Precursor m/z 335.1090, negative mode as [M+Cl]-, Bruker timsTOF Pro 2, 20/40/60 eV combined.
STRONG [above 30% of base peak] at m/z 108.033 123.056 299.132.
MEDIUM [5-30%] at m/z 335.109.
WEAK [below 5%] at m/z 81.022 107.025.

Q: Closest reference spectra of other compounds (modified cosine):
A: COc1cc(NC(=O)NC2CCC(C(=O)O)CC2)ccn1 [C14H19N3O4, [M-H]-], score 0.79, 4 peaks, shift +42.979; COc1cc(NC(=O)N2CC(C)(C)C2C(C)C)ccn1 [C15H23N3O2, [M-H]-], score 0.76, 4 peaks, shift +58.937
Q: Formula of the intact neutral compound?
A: C13H18F2N4O2
Q: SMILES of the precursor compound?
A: COc1cc(NC(=O)NC2CCN(CC(F)F)C2)ccn1
